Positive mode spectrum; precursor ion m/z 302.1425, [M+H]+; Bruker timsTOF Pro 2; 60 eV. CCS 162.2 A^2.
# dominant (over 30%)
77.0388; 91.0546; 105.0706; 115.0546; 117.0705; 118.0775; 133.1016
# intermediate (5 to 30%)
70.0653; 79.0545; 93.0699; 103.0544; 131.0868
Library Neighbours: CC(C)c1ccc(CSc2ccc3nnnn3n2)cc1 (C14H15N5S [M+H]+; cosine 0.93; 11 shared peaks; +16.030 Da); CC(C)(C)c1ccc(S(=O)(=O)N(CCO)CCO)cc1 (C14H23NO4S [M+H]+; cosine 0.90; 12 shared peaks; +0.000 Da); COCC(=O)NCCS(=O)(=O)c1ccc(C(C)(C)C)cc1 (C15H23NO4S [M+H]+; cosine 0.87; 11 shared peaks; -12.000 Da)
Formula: C14H23NO4S
Smiles: Cc1cc(C)c(C)c(S(=O)(=O)N(CCO)CCO)c1C
